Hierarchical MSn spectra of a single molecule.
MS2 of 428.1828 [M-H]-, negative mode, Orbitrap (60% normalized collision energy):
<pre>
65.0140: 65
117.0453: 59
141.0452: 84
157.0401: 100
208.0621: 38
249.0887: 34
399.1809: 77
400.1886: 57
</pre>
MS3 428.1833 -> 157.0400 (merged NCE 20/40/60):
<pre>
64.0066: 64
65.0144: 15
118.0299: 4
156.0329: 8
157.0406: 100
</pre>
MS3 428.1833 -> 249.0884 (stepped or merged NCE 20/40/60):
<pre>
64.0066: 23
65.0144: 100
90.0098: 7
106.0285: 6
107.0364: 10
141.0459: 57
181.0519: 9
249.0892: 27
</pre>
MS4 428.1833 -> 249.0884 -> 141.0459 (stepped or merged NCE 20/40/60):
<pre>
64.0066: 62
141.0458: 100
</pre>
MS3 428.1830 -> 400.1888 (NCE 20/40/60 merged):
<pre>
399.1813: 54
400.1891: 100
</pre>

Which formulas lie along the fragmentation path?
C23H22N7O2- -(C10H13NO2)-> C13H9N6-
C23H22N7O2- -(CO)-> C22H22N7O-
Q: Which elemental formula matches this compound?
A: C23H23N7O2
Q: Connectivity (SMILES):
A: CN1CCN(c2nc(Nc3ccc4c(c3)OCO4)c3cnn(-c4ccccc4)c3n2)CC1
